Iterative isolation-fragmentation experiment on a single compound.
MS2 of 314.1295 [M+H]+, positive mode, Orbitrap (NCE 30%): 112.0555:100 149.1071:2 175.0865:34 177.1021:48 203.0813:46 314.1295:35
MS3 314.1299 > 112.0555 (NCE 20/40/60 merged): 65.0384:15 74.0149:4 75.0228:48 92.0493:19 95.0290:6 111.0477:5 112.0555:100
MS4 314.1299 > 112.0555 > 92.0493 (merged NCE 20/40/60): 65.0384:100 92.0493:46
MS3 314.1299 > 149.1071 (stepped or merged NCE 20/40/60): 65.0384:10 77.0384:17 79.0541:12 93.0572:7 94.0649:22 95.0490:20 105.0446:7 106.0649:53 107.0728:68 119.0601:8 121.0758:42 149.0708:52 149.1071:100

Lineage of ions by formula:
C17H17FN3O2+ -(C11H10N2O2)-> C6H7FN+ -(FH)-> C6H6N+
C17H17FN3O2+ -(C8H4FNO2)-> C9H13N2+
{"formula": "C17H16FN3O2", "smiles": "c1cc2c(cc1NC(=O)Nc1ccc(F)cc1)CC(=O)N2CC"}
